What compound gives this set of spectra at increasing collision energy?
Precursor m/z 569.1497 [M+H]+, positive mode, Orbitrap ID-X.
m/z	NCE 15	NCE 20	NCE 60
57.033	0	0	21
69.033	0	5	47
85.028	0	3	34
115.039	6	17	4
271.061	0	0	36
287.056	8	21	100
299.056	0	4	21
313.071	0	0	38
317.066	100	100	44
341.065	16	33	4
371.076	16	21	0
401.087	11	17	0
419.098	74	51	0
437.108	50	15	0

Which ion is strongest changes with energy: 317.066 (C16H13O7+) at the low end, 287.056 (C15H11O6+) at the high end.
fragments	437.108 C20H21O11+; 419.098 C20H19O10+; 401.087 C20H17O9+; 371.076 C19H15O8+; 341.065 C18H13O7+; 317.066 C16H13O7+; 313.071 C17H13O6+; 299.056 C16H11O6+
formula	C25H28O15
class	Benzopyrans / 1-benzopyrans
np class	Shikimates and Phenylpropanoids > Xanthones
name	Polygalaxanthone III
smiles	COc1cc2c(=O)c3c(O)c(C4OC(COC5OCC(O)(CO)C5O)C(O)C(O)C4O)c(O)cc3oc2cc1O
main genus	Polygala
